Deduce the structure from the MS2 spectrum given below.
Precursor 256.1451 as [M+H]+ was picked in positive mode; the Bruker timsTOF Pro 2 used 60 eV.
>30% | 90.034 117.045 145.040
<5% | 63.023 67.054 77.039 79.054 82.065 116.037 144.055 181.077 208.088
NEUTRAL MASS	255.1372
PRECURSOR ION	C15H18N3O+
FRAGMENTS	145.040 C8H5N2O+; 144.055 C8H6N3+; 117.045 C7H5N2+; 90.034 C6H4N+; 63.023 C5H3+
FORMULA	C15H17N3O
RDBE	9
GROUPS	amide, pyridine
SMILES	O=C(NCC1(C2CC2)CC1)c1c[nH]c2cccnc12
NAME	N-({[1,1'-bi(cyclopropane)]-1-yl}methyl)-1H-pyrrolo[3,2-b]pyridine-3-carboxamide
